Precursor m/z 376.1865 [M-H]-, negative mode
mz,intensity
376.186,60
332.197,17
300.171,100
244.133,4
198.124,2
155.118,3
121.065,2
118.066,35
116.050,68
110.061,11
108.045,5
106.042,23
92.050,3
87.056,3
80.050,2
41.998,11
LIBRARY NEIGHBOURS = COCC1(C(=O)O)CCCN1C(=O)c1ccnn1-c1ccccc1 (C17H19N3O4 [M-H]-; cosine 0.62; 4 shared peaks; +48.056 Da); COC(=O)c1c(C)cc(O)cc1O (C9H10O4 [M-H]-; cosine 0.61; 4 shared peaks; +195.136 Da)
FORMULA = C19H27N3O5
FRAGMENTS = 332.197 C18H26N3O3-, 300.171 C17H22N3O2-, 244.133 C15H18NO2-, 118.066 C8H8N-, 116.050 C8H6N-, 110.061 C6H8NO-, 108.045 C6H6NO-, 41.998 CNO-
GROUPS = carboxylic acid; amide; methoxy; urea; benzene ring; piperidine
SMILES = COc1cc(C(=O)O)ccc1CCNC(=O)C1CCN(C(=O)N(C)C)CC1
INSTRUMENT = Orbitrap ID-X, MSn scans merged into one pseudo-MS2
COLLISION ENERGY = merged NCE 20/30/40/60
